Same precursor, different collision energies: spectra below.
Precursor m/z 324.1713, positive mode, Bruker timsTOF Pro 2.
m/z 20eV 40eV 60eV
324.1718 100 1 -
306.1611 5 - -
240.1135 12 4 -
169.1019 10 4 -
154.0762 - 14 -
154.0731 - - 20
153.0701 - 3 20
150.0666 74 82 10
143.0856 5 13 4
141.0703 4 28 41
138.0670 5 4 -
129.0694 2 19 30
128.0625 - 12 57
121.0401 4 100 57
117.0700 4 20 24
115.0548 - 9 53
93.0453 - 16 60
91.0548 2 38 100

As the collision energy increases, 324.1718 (C19H22N3O2+) gives way to 91.0548 (C7H7+) as the dominant ion.
Ionized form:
[M+H]+
What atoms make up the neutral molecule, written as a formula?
C19H21N3O2
2D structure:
Cc1ccc(C(=O)N2CC(c3ccccc3)C3COCCC32)nn1
